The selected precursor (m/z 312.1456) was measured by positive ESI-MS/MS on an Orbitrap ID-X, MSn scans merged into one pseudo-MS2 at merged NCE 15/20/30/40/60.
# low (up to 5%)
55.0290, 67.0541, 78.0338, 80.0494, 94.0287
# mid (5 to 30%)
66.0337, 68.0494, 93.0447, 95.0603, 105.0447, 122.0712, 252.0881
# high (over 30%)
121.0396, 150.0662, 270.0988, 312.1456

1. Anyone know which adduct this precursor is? [M+H]+
2. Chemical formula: C16H17N5O2
3. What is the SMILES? CC(C)n1nc(-c2ccco2)cc1NC(=O)Cc1cncnc1
